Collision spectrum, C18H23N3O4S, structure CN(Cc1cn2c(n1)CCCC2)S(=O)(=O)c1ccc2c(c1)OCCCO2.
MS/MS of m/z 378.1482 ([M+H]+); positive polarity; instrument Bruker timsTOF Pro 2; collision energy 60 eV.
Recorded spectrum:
strong (>30%): 135.0922 [C8H11N2+]
medium (5-30%): 107.0609 [C6H7N2+] 120.0687 [C7H8N2+]
weak (<5%): 94.0529 [C5H6N2+] 108.0811 118.0653 [C8H8N+]
CCS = 194.3
